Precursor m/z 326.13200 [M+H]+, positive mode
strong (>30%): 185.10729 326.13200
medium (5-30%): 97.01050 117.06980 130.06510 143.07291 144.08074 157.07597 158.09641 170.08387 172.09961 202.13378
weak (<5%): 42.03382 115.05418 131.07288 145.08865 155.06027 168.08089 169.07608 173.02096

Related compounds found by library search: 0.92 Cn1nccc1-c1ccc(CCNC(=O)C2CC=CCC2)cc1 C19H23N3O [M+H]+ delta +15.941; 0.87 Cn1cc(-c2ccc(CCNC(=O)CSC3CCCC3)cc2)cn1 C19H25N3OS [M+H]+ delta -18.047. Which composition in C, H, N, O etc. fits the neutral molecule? C18H19N3OS. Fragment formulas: 202.13378 C12H16N3+, 185.10729 C12H13N2+, 144.08074 C10H10N+. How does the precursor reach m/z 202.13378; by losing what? C6H4OS. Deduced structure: Cn1cc(-c2ccc(CCNC(=O)Cc3ccsc3)cc2)cn1. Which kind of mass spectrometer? Orbitrap ID-X. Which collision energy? NCE 20/30/60 merged.
